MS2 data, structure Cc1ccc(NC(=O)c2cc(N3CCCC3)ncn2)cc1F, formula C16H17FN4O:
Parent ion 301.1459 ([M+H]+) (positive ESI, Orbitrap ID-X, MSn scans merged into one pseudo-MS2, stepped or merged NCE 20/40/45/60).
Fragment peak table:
(52.0181, 25) | (55.0541, 9) [C4H7+] | (67.0288, 4) | (79.0289, 26) [C4H3N2+] | (94.0649, 3) | (121.0756, 100) | (283.1355, 24) [C16H16FN4+] | (301.1460, 96) [C16H18FN4O+]
